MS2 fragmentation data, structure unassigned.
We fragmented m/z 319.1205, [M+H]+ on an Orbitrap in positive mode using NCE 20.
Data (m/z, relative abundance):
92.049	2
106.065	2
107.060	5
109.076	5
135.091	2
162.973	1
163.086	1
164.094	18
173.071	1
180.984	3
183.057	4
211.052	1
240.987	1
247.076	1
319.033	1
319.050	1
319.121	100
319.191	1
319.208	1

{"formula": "C17H19ClN2O2", "smiles": "Cc1cc(OC(C)C(=O)NCc2cccnc2)cc(C)c1Cl"}
